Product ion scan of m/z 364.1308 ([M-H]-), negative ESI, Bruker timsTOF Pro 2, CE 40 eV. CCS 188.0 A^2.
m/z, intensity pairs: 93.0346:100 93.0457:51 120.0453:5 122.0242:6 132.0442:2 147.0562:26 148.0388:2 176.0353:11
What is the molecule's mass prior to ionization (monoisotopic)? 365.1376
m/z 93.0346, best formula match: C6H5O-
The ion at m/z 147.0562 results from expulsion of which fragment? C12H11NO3
Top-ranked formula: C20H19N3O4
Substructure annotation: amide; benzene ring; pyridine; furan
SMILES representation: O=C(CCNC(=O)c1occc1COc1ccccc1)Nc1ccccn1
